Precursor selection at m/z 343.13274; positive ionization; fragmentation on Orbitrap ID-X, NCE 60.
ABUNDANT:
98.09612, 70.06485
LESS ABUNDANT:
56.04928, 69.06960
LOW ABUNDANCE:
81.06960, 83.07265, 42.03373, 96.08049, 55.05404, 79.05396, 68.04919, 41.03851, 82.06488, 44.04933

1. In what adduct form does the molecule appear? [M+H]+
2. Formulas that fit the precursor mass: C14H28FO2PS2 (+0.7 ppm), C11H18F4N6S (+1.4 ppm), C15H22N2O5S (+1.5 ppm), C16H24ClN2O2P (-2.7 ppm), C13H27O6PS (-3.3 ppm); 39 CHNOPSFCl formulas within 5 ppm
3. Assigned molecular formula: C15H22N2O5S
4. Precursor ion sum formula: C15H23N2O5S+
5. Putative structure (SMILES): COC(=O)c1ccc(S(=O)(=O)NC2CCCNC2C)cc1OC
6. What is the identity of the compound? methyl 2-methoxy-4-[(2-methylpiperidin-3-yl)sulfamoyl]benzoate
